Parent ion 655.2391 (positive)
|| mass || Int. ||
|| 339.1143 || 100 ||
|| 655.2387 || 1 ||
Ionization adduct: [2M+Na]+. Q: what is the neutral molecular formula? C17H20N2O2S. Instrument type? Bruker timsTOF Pro 2. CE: 20 eV. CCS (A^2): 243.8.
